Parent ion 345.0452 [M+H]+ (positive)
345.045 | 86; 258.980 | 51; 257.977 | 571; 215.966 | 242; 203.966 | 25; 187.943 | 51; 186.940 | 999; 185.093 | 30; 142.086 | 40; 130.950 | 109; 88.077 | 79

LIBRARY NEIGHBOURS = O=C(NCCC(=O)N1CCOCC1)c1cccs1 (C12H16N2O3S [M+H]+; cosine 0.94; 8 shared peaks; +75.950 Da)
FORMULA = C13H17BrN2O4
FRAGMENTS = 257.977 C9H9BrNO3+, 215.966 C7H7BrNO2+, 186.940 C6H4BrO2+, 130.950 C4H4Br+, 88.077 C4H10NO+
NEUTRAL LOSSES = C4H9NO (morpholine) to 257.977
RDBE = 6
SMILES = C(=O)(CCNC(=O)c1oc(Br)cc1C)N1CCOCC1
INSTRUMENT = Bruker timsTOF Pro 2
COLLISION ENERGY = stepped 20/40/60 eV
CCS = 173.6
